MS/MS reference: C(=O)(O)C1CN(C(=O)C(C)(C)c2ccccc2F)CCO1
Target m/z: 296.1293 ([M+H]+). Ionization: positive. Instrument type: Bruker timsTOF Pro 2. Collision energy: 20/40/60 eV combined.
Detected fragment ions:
Peak m/z | abundance %
--- | ---
83.030 | 4
109.045 | 97
115.055 | 3
132.066 | 5
137.077 | 100
296.130 | 4
CCS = 159.4
